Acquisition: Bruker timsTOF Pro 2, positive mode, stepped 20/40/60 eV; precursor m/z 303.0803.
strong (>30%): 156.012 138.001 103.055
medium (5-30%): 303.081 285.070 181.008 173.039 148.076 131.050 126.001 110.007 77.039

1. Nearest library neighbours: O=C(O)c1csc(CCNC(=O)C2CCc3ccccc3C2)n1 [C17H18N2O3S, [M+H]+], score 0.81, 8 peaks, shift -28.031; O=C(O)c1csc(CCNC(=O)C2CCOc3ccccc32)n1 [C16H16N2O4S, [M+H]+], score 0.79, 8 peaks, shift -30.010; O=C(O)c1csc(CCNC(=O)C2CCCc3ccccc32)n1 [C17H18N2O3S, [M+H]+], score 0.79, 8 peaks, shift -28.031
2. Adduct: [M+H]+
3. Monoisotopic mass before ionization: 302.0725
4. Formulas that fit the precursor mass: C23H10O (-0.5 ppm), C15H14N2O3S (+1.7 ppm), C14H16ClFO4 (+3.0 ppm), C11H13F2N4O2P (-4.6 ppm); 59 CHNOPSFCl formulas within 10 ppm
5. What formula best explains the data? C15H14N2O3S
6. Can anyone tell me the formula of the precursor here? C15H15N2O3S+
7. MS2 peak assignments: 156.012 C6H6NO2S+, 148.076 C9H10NO+, 138.001 C6H4NOS+, 131.050 C9H7O+, 126.001 C5H4NOS+, 110.007 C5H4NS+, 103.055 C8H7+, 77.039 C6H5+
8. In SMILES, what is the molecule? c12ccccc1C(C(=O)NCCc1nc(C(=O)O)cs1)C2
